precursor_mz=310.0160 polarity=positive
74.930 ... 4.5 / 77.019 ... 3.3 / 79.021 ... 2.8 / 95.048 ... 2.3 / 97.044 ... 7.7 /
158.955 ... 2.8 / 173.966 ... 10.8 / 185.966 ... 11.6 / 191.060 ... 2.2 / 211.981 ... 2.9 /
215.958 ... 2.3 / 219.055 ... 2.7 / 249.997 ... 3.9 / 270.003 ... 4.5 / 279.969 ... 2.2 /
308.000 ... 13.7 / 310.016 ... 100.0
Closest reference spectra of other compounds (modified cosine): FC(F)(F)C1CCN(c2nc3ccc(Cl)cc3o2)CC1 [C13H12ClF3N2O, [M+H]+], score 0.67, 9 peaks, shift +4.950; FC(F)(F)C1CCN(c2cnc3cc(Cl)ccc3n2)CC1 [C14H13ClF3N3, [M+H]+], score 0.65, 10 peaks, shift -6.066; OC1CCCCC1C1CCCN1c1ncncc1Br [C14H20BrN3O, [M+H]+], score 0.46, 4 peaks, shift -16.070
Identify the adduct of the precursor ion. [M+H]+
Formula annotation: C10H11BrF3N3
Formula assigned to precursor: C10H12BrF3N3+
Key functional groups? piperidine; pyrimidine; trifluoromethyl; aryl bromide
Any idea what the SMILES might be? FC(F)(F)C1CCN(c2ncc(Br)cn2)CC1
Instrument: Orbitrap ID-X
CE: stepped or merged NCE 20/60
